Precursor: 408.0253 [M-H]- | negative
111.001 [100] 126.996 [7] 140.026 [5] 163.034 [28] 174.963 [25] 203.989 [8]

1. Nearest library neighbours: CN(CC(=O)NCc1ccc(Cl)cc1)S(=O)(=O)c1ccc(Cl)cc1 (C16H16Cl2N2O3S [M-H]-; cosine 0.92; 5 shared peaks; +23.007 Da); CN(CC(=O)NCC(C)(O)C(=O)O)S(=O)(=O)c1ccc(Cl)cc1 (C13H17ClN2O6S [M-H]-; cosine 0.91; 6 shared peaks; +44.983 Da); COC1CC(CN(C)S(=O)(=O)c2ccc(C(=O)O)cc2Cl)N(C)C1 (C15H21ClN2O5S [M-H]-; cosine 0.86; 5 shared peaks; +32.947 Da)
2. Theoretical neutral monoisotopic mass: 409.0322
3. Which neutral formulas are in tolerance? C17H16ClN3O3S2 (+1.0 ppm), C18H11F4N3S2 (-1.2 ppm), C21H7F4N3S (+7.1 ppm), C11H14F3NO10S (+8.6 ppm); 242 CHNOPSFCl formulas within 10 ppm
4. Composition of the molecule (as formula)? C17H16ClN3O3S2
5. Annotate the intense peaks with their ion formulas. 203.989 C7H7ClNO2S-, 174.963 C6H4ClO2S-, 163.034 C8H7N2S-, 111.001 C6H4Cl-
6. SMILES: Cc1cccc2sc(NC(=O)CN(C)S(=O)(=O)c3ccc(Cl)cc3)nc12
7. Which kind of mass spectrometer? Bruker timsTOF Pro 2
8. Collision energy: 60 eV
9. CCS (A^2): 186.2
